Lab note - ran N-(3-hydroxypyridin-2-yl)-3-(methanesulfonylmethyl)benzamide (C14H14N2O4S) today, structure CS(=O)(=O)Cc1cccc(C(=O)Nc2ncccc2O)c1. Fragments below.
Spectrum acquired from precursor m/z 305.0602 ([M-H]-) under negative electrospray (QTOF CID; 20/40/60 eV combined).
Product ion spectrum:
78.985	3	CH3O2S-
109.040	2	C5H5N2O-
135.020	48	C6H3N2O2-
155.075	5
207.055	2	C13H7N2O-
208.064	6
223.087	5
225.067	6	C13H9N2O2-
226.075	56	C13H10N2O2-
305.062	100	C14H13N2O4S-
CCS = 171.4
